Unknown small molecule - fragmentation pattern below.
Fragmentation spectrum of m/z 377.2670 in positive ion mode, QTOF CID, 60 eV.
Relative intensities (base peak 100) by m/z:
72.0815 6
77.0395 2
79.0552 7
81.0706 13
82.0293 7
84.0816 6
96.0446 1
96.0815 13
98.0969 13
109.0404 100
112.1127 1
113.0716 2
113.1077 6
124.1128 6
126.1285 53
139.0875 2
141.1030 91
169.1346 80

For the [M+H]+ case the neutral comes to 377.2670 - 1.0073 = 376.2597 Da.
Taking C19H32N6O2 from the 26 candidates at 10 ppm (+2.8 ppm error, RDBE 7).
Fragment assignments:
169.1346 C9H17N2O+, loss of C10H16N4O
141.1030 C7H13N2O+, loss of C12H20N4O
126.1285 C8H16N+, loss of C11H17N5O2
109.0404 C5H5N2O+, loss of C14H28N4O
98.0969 C6H12N+, loss of C13H21N5O2
96.0815 C6H10N+, loss of C13H23N5O2
81.0706 C6H9+, loss of C13H24N6O2
Likely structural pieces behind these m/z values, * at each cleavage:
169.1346 *C(=O)NCC1CCCCN1CC
126.1285 *CC1CCCCN1CC
109.0404 *C(=O)c1cnn(C)c1
The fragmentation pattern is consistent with CCN1CCCCC1CNC(=O)N1CCC(NC(=O)c2cnn(C)c2)CC1, formula C19H32N6O2.
